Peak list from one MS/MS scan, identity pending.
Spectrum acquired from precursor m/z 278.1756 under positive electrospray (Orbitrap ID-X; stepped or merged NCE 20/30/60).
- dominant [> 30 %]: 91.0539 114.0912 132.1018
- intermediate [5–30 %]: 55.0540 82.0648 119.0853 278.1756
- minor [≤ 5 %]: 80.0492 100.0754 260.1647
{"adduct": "[M+H]+", "fragments": "260.1647 C16H22NO2+; 132.1018 C6H14NO2+; 119.0853 C9H11+; 114.0912 C6H12NO+; 100.0754 C5H10NO+; 91.0539 C7H7+; 82.0648 C5H8N+; 55.0540 C4H7+", "formula": "C16H23NO3", "groups": "amide, alcohol, methoxy, benzene ring, pyrrolidine", "smiles": "CCC(C(=O)N1CC(OC)CC1CO)c1ccccc1"}
